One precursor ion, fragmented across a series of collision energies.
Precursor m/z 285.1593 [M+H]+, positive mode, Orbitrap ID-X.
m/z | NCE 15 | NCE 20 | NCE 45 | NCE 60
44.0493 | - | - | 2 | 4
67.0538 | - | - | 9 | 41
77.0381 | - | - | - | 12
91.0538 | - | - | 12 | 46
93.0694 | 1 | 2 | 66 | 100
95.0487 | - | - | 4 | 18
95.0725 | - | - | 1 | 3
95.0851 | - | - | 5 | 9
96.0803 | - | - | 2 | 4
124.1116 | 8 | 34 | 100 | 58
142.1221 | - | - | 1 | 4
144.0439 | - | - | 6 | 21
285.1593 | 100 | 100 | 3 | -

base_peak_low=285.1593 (C17H21N2O2+); base_peak_high=93.0694 (C7H9+)
Q: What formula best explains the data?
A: C17H20N2O2
Q: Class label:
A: Organoheterocyclic compounds > Indoles and derivatives > Indolecarboxylic acids and derivatives
Q: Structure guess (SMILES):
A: CN1C2CCC1CC(OC(=O)c1c[nH]c3ccccc13)C2
Q: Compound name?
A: tropisetron
